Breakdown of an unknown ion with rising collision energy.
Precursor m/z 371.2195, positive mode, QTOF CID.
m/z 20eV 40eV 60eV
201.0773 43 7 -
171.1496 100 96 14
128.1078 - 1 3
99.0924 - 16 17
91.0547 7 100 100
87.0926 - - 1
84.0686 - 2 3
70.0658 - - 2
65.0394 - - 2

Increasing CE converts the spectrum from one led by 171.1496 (C9H19N2O+) to one led by 91.0547 (C7H7+).
adduct: [M+H]+
formula: C19H26N6O2
smiles: C1CN(CC2CCOC2)CCN1C(=O)Nc1cn(Cc2ccccc2)nn1
name: N-(1-benzyl-1H-1,2,3-triazol-4-yl)-4-[(oxolan-3-yl)methyl]piperazine-1-carboxamide
